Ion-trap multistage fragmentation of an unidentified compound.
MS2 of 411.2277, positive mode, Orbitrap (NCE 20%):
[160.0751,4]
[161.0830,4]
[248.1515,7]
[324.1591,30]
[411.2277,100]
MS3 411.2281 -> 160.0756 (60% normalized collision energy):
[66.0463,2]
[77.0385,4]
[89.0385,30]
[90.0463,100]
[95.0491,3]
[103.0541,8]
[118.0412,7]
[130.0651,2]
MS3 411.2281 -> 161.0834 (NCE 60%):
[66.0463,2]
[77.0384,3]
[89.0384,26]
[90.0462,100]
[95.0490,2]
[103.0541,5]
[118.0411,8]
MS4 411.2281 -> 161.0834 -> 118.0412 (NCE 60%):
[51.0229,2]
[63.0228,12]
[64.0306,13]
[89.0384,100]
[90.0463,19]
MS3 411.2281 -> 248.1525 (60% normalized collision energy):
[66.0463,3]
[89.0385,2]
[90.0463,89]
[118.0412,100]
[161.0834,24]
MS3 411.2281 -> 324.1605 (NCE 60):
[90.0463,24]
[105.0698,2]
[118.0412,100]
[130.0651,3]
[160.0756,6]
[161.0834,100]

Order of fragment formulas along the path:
C24H31N2O4+ -(C14H21NO3)-> C10H10NO+
C24H31N2O4+ -(C14H20NO3)-> C10H11NO+ -(C2H5N)-> C8H6O+
C24H31N2O4+ -(C10H11O2)-> C14H20N2O2+
C24H31N2O4+ -(C4H9NO)-> C20H22NO3+
1. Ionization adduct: [M+H]+
2. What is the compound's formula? C24H30N2O4
3. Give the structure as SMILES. CC1(C)Cc2cccc(OCc3ccc(C(=O)NCCN4CCOCC4)cc3)c2O1
